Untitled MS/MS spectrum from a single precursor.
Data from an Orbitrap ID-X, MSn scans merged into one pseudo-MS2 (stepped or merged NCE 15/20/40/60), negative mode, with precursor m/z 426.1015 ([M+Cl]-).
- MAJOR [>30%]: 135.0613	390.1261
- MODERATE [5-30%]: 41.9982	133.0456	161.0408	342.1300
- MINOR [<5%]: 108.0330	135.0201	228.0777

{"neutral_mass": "391.1332", "fragments": "390.1261 C22H17FN3O3-, 228.0777 C12H10N3O2-, 161.0408 C10H6FO-, 135.0613 C9H8F-, 135.0201 C6H3N2O2-, 133.0456 C9H6F-, 41.9982 CNO-", "diagnostic_ions": "41.9982 = cyanate", "formula": "C22H18FN3O3", "smiles": "O(c1cccc(C(N)=O)c1)c1ccc(NC(=O)C2CC2c2ccc(F)cc2)cn1", "name": "3-({5-[(1R,2R)-2-(4-fluorophenyl)cyclopropaneamido]pyridin-2-yl}oxy)benzamide"}
